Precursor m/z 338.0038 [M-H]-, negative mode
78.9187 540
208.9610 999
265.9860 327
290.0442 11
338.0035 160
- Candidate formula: C14H14BrNO4
- Annotate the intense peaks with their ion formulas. 208.9610 C9H6BrO-; 78.9187 Br-
- Structural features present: carboxylic acid; amide; benzene ring; furan; aryl bromide
- Canonical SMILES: CN(CCC(=O)O)C(=O)c1cc2cc(C)cc(Br)c2o1
- MS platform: Bruker timsTOF Pro 2
- CE: 20/40/60 eV combined
- Collision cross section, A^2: 184.2
